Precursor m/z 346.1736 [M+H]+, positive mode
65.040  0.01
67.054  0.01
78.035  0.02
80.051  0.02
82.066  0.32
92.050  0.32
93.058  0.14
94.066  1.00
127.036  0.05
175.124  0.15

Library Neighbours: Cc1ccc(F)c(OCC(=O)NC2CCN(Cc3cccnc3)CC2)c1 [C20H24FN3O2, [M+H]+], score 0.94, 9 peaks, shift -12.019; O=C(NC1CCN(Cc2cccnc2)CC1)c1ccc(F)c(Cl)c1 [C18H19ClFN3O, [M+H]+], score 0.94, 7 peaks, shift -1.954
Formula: C19H21F2N3O
Fragments: 127.036 C7H5F2+; 93.058 C6H7N+; 82.066 C5H8N+
Groups: amide, tertiary amine, benzene ring, pyridine, piperidine, aryl fluoride
Smiles: c1cc(F)c(F)cc1CC(=O)NC1CCN(Cc2cccnc2)CC1
Name: 2-(3,4-difluorophenyl)-N-{1-[(pyridin-3-yl)methyl]piperidin-4-yl}acetamide
Instrument: Bruker timsTOF Pro 2
Collision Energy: 40 eV
Ccs: 183.3
